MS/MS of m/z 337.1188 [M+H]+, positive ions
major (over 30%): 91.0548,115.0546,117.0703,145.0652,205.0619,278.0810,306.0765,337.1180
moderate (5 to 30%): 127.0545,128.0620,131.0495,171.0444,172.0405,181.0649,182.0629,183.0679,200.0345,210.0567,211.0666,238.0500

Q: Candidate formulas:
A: C14H19F3N2O2S (-1.2 ppm), C19H16N2O4 (+1.5 ppm), C20H12N6 (-2.4 ppm), C11H21ClN6O2S (-5.9 ppm); 79 CHNOPSFCl formulas within 10 ppm
Q: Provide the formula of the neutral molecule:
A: C19H16N2O4
Q: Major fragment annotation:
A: 306.0765 C18H12NO4+; 117.0703 C9H9+; 115.0546 C9H7+
Q: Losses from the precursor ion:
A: CH5N (methylamine) to 306.0765
Q: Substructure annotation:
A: amide; benzene ring; furan; alkyne
Q: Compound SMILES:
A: C#CCOc1ccccc1CN(C)C(=O)c1ncoc1-c1ccco1
Q: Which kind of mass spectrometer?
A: Bruker timsTOF Pro 2
Q: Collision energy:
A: 20/40/60 eV combined
Q: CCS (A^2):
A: 170.4
